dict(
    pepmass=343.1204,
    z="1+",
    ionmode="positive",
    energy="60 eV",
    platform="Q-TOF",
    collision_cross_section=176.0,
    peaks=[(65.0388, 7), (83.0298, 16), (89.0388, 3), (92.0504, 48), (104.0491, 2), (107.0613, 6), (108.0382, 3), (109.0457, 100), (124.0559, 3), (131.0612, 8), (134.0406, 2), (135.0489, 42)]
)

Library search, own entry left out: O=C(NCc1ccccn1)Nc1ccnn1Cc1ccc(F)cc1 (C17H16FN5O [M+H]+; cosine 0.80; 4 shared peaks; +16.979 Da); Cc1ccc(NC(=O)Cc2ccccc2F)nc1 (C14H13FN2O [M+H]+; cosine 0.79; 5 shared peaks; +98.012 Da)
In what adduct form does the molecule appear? [M+H]+
Which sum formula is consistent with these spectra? C17H15FN4O3
Product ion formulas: 109.0457 C7H6F+
Which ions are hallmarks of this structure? 109.0457 = fluorobenzyl
Structural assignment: O=C(Cn1c(Cc2ccc(F)cc2)noc1=O)NCc1ccccn1
